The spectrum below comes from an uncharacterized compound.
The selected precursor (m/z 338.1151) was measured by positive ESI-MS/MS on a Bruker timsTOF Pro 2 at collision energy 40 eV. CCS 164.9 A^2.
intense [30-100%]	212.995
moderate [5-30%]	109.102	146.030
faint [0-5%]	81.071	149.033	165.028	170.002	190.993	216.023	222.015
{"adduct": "[M+H]+", "neutral_mass": "337.1072", "precursor_ion": "C13H19F3N3O2S+", "fragments": "212.995 C5H4F3N2O2S+, 109.102 C8H13+", "formula": "C13H18F3N3O2S", "rdbe": "5", "name": "4-[(2-cyclopropyl-3,3-dimethylazetidin-1-yl)sulfonyl]-1-methyl-3-(trifluoromethyl)-1H-pyrazole", "smiles": "Cn1cc(S(=O)(=O)N2CC(C)(C)C2C2CC2)c(C(F)(F)F)n1"}
